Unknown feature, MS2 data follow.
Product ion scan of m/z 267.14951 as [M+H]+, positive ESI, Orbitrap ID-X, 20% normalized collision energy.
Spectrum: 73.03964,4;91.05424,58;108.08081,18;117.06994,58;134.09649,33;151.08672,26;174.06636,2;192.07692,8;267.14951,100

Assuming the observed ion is [M+H]+, M is 267.14951 - 1.0073 = 266.1422 Da.
Within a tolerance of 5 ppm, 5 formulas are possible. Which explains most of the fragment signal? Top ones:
C9H20ClFN6 +0.1 ppm, 1%
C17H18N2O +1.2 ppm, 95%
C7H16F2N8O +2.7 ppm, 68%
C14H19FN2O2 -3.1 ppm, 95%
C9H22N4O3S +3.7 ppm, 2%
Result: C17H18N2O (+1.2 ppm, RDBE 10). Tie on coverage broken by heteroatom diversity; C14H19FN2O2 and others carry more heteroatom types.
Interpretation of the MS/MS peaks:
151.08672 C8H11N2O+, loss of C9H8
134.09649 C9H12N+, loss of C8H7NO
117.06994 C9H9+, loss of C8H10N2O
108.08081 C7H10N+, loss of C10H9NO
91.05424 C7H7+, loss of C10H12N2O; benzyl/tropylium
73.03964 C2H5N2O+, loss of C15H14
Fragmentation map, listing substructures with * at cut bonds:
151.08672 *NC(=O)NCc1ccccc1
134.09649 *NC1Cc2ccccc2C1
117.06994 *C1Cc2ccccc2C1
108.08081 *NCc1ccccc1
The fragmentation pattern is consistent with O=C(NCc1ccccc1)NC1Cc2ccccc2C1, formula C17H18N2O.
